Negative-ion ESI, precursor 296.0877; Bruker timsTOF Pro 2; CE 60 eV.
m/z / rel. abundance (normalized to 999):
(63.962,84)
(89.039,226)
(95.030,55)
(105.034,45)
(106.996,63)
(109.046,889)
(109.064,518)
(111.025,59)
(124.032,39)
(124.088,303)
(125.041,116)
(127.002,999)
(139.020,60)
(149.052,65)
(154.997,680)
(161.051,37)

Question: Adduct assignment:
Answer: [M-H]-
Question: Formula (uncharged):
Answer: C13H16FN3O2S
Question: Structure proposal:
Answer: Cc1ccc(F)cc1S(=O)(=O)Nc1c(C)c(C)nn1C
